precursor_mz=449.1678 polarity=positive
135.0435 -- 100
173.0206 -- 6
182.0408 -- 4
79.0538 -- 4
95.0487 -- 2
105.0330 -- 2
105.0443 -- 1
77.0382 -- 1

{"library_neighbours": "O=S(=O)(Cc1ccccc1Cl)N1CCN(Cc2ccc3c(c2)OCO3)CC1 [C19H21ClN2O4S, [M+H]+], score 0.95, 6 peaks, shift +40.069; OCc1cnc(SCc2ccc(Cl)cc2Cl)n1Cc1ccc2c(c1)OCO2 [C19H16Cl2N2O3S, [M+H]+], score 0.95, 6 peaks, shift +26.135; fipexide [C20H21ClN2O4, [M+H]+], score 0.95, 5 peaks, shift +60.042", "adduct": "[M+H]+", "candidate_formulas": "C10H26Cl2F4N10O (+0.2 ppm), C23H23F3N2O4 (-1.0 ppm), C19H25N6O5P (-4.2 ppm); 125 CHNOPSFCl formulas within 5 ppm", "formula": "C23H23F3N2O4", "fragments": "182.0408 C9H6F2NO+; 173.0206 C8H4F3O+; 135.0435 C8H7O2+; 79.0538 C6H7+", "diagnostic_ions": "135.0435 = methylenedioxybenzyl or methoxybenzoyl", "name": "N-[(2H-1,3-BENZODIOXOL-5-YL)METHYL]-4-METHYL-1-[2-(TRIFLUOROMETHYL)BENZOYL]PIPERIDINE-4-CARBOXAMIDE", "smiles": "c1cccc(C(F)(F)F)c1C(=O)N1CCC(C)(C(=O)NCc2ccc3c(c2)OCO3)CC1", "instrument": "Orbitrap ID-X", "collision_energy": "60% (normalized)"}
